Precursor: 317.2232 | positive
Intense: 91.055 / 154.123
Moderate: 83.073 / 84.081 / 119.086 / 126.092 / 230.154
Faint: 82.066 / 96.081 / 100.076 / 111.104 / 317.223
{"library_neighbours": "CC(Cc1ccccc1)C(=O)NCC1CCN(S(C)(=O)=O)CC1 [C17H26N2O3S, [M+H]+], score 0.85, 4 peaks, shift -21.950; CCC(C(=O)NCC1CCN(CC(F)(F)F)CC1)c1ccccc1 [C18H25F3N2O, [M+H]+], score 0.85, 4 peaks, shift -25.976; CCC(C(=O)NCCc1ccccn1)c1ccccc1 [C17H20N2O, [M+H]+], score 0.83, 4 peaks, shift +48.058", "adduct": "[M+H]+", "candidate_formulas": "C12H28N8S (+0.5 ppm), C19H28N2O2 (+2.7 ppm), C14H29ClN6 (+5.4 ppm), C14H28F4N2O (+6.8 ppm), C12H25FN8O (+7.6 ppm); 12 CHNOPSFCl formulas within 10 ppm", "formula": "C19H28N2O2", "fragments": "230.154 C15H20NO+, 154.123 C9H16NO+, 126.092 C7H12NO+, 119.086 C9H11+, 91.055 C7H7+, 84.081 C5H10N+, 83.073 C5H9N+, 82.066 C5H8N+", "diagnostic_ions": "91.055 = benzyl/tropylium, 84.081 = tetrahydropyridinium (piperidine type)", "smiles": "CCC(C(=O)NC1CCN(C2CCOC2)CC1)c1ccccc1", "name": "N-[1-(oxolan-3-yl)piperidin-4-yl]-2-phenylbutanamide", "instrument": "Bruker timsTOF Pro 2", "collision_energy": "40 eV", "ccs": "179.0"}
